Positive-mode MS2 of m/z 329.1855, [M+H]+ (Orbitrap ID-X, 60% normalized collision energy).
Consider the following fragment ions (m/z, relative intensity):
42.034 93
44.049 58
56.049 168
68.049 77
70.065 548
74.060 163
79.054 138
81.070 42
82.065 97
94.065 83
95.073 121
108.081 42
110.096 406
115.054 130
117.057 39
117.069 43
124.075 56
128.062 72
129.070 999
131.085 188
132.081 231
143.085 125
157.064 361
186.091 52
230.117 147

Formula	C19H24N2O3
Fragments	157.064 C11H9O+, 132.081 C9H10N+, 131.085 C10H11+, 129.070 C10H9+, 110.096 C7H12N+, 74.060 C3H8NO+, 70.065 C4H8N+, 56.049 C3H6N+
Name	1'-{3-[cyclopropyl(methyl)amino]-2-hydroxypropyl}-2,3-dihydrospiro[indene-1,3'-pyrrolidine]-2',5'-dione
Smiles	c12ccccc1CCC21CC(=O)N(CC(O)CN(C)C2CC2)C1=O
